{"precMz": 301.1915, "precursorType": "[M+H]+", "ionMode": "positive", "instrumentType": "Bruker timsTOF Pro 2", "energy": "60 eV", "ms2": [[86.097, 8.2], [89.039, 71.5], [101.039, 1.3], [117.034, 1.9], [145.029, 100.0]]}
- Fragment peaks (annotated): 145.029 C9H5O2+; 89.039 C7H5+; 86.097 C5H12N+
- Composition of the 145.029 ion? C9H5O2+
- What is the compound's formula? C18H24N2O2
- Calc. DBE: 8
- Which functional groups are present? amide, tertiary amine, benzene ring, piperidine, furan
- Molecular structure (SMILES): CC(C)(CNC(=O)c1cc2ccccc2o1)N1CCCCC1
- Compound: N-[2-methyl-2-(piperidin-1-yl)propyl]-1-benzofuran-2-carboxamide
